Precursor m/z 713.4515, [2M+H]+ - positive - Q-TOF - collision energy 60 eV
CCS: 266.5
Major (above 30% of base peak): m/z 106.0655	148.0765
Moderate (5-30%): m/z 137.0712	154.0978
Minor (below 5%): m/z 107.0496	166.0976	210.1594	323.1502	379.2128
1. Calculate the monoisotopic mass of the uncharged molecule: 356.2212
2. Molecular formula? C20H28N4O2
3. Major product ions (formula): 166.0976 C8H12N3O+; 154.0978 C7H12N3O+; 148.0765 C9H10NO+; 137.0712 C7H9N2O+; 106.0655 C7H8N+
4. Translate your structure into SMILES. CC(=O)Nc1ccc(CNC(=O)c2cc(C(C)C)n(C(C)(C)C)n2)cc1
5. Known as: 1-tert-butyl-N-[(4-acetamidophenyl)methyl]-5-(propan-2-yl)-1H-pyrazole-3-carboxamide
